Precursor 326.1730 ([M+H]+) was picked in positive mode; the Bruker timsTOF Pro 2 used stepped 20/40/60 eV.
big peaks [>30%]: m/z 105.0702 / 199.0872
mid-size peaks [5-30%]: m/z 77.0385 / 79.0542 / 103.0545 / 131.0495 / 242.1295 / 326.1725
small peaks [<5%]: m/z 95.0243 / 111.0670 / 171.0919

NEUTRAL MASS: 325.1651
FRAGMENTS: 242.1295 C14H16N3O+; 199.0872 C12H11N2O+; 105.0702 C8H9+; 103.0545 C8H7+; 79.0542 C6H7+
DIAGNOSTIC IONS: 77.0385 = phenyl
FORMULA: C16H19N7O
RDBE: 11
GROUPS: amide; benzene ring; pyrazole
SMILES: CC(NC(=O)c1ccn(CCc2ccccc2)n1)c1nnnn1C
